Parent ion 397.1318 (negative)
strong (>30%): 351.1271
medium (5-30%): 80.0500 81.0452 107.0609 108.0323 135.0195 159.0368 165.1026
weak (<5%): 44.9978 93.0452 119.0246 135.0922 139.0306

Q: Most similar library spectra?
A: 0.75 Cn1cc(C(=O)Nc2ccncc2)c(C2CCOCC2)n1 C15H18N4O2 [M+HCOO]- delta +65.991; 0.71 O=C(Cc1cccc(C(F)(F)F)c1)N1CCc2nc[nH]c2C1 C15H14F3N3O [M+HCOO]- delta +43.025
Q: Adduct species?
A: [M+HCOO]-
Q: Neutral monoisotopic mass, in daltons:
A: 352.1347
Q: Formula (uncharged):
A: C16H18F2N4O3
Q: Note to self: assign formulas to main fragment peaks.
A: 351.1271 C16H17F2N4O3-, 165.1026 C9H13N2O-, 135.0922 C8H11N2-, 135.0195 C6H3N2O2-, 108.0323 C5H4N2O-, 107.0609 C6H7N2-, 81.0452 C4H5N2-, 80.0500 C5H6N-
Q: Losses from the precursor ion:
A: CH2O2 (formic acid from the adduct) to 351.1271
Q: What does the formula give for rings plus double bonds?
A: 9
Q: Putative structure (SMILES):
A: Cc1c(C(=O)Nc2ccc(OC(F)F)nc2)cnn1C1CCOCC1
Q: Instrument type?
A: Orbitrap ID-X
Q: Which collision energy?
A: NCE 15/20/60 merged
